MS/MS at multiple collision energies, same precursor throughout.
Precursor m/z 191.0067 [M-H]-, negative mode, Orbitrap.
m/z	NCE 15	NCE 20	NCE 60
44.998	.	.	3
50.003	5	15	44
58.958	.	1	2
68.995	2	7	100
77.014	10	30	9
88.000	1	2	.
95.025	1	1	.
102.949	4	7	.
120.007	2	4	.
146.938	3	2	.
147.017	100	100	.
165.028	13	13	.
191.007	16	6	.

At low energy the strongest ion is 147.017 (C5H2F3N2-), but at high energy 68.995 (CF3-) outgrows it.
Which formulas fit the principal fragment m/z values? 147.017 C5H2F3N2-, 77.014 C4HN2-, 68.995 CF3-
Deduce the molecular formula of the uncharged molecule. C6H3F3N2O2
Can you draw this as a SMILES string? O=C(O)c1nccc(C(F)(F)F)n1
